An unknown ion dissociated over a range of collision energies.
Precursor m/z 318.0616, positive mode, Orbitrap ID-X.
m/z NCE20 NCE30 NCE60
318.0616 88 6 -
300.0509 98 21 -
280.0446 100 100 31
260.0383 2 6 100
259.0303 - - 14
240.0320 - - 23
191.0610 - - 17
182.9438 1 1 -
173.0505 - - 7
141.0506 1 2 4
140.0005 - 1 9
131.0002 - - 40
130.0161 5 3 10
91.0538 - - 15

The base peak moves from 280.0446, C13H9ClF2N3+, at the lowest energy to 260.0383, C13H8ClFN3+, at the highest.
1. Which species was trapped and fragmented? [M+H]+
2. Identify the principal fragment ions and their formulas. 300.0509 C13H10ClF3N3+; 280.0446 C13H9ClF2N3+; 260.0383 C13H8ClFN3+; 259.0303 C13H7ClFN3+; 91.0538 C7H7+
3. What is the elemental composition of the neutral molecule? C13H11ClF3N3O
4. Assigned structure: OC(CNc1ncc(Cl)cn1)(c1ccccc1)C(F)(F)F
5. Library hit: 3-[(5-Chloropyrimidin-2-yl)amino]-1,1,1-trifluoro-2-phenylpropan-2-ol
